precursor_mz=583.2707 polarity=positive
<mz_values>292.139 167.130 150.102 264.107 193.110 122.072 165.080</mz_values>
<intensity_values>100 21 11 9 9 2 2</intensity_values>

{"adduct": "[2M+H]+", "formula": "C11H16F3N5O", "smiles": "Cn1c(CNC(=O)NCC(F)(F)F)nnc1C1CCC1", "instrument": "Bruker timsTOF Pro 2", "collision_energy": "stepped 20/40/60 eV", "ccs": "224.5"}
